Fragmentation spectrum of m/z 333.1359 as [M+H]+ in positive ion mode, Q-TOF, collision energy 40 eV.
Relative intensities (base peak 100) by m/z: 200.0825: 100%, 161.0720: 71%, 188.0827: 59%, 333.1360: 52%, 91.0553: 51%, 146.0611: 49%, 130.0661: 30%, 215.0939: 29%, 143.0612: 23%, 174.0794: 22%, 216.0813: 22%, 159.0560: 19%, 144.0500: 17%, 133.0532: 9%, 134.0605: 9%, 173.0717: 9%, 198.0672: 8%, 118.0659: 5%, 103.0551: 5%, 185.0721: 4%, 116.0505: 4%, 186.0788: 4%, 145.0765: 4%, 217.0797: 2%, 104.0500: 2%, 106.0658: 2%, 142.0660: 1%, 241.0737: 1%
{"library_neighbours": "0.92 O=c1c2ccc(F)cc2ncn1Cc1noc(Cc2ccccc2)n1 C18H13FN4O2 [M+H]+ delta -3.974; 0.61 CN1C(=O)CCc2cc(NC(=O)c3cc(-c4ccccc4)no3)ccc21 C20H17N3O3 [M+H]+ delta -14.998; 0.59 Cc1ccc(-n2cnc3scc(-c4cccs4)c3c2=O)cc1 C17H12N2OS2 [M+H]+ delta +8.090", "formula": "C19H16N4O2", "diagnostic_ions": "91.0553 = benzyl/tropylium", "groups": "benzene ring, pyrimidine", "smiles": "Cc1ccc2ncn(Cc3noc(Cc4ccccc4)n3)c(=O)c2c1", "name": "3-[(5-benzyl-1,2,4-oxadiazol-3-yl)methyl]-6-methyl-3,4-dihydroquinazolin-4-one"}
